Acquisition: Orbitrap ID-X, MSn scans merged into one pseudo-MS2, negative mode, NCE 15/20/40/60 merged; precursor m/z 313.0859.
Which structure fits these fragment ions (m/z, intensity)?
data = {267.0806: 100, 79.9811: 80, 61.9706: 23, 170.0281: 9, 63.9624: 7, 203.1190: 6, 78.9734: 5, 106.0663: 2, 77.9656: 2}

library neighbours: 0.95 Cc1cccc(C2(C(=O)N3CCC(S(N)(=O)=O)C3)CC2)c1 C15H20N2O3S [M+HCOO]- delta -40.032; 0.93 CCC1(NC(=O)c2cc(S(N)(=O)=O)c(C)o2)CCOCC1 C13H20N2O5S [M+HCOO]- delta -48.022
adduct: [M+HCOO]-
neutral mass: 268.0882
candidate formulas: C11H18ClFO4 (-0.3 ppm), C10H18F2N2S2 (-0.9 ppm), C12H16N2O3S (-1.7 ppm), C13H17O4P (+4.7 ppm); 14 CHNOPSFCl formulas within 5 ppm
formula: C12H16N2O3S
fragments: 267.0806 C12H15N2O3S-; 79.9811 H2NO2S-; 61.9706 NOS-
smiles: Cc1ccc(S(N)(=O)=O)c(C(=O)NCC2CC2)c1
